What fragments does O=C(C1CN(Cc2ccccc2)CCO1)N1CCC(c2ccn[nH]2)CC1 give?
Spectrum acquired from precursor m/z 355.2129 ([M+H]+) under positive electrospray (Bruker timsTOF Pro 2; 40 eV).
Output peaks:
91.055:100  135.093:5  152.119:14  176.108:23  178.099:8  206.129:7  355.214:16
